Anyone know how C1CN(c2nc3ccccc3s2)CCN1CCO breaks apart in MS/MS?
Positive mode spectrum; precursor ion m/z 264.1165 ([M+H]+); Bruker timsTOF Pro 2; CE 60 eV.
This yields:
{"productMz": [80.049, 108.003, 109.011, 117.058, 124.022, 134.006, 135.014, 136.022, 149.030, 150.025, 150.038, 151.033, 163.032, 175.033, 177.049],
 "height": [7, 8, 100, 16, 11, 14, 13, 47, 7, 10, 25, 10, 12, 8, 11],
 "label": ["C5H6N+", "", "", "", "", "C7H4NS+", "C7H5NS+", "C7H6NS+", "", "C7H6N2S+", "", "C7H7N2S+", "C8H7N2S+", "C9H7N2S+", "C9H9N2S+"]}
CCS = 160.2
